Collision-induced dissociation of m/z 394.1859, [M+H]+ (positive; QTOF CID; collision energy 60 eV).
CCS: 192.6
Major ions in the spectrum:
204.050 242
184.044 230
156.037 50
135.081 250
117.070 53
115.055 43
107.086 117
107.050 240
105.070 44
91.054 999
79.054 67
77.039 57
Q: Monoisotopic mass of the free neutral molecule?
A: 393.1776
Q: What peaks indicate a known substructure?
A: 91.054 = benzyl/tropylium; 77.039 = phenyl
Q: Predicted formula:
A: C19H22F3N5O
Q: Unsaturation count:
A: 10
Q: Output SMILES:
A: CCOc1ccccc1C(CC(C)C)Nc1ccc2nnc(C(F)(F)F)n2n1
Q: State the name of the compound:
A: N-[1-(2-ethoxyphenyl)-3-methylbutyl]-3-(trifluoromethyl)-[1,2,4]triazolo[4,3-b]pyridazin-6-amine
